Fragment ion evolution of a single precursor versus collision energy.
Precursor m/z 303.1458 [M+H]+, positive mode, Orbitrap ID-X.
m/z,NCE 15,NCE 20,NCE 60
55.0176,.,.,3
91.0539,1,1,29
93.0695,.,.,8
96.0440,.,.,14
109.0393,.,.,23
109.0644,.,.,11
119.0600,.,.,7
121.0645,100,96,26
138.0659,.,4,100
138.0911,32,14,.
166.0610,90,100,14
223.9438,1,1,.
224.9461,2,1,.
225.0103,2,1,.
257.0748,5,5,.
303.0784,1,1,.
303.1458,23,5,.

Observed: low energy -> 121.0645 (C8H9O+) base peak; high energy -> 138.0659 (C6H8N3O+) base peak.
Anyone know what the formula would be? C15H18N4O3. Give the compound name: 2-(2-AMINO-4-METHYL-6-OXO-1,6-DIHYDROPYRIMIDIN-1-YL)-N-[(2-METHOXYPHENYL)METHYL]ACETAMIDE. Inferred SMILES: COc1ccccc1CNC(=O)Cn1c(N)nc(C)cc1=O.
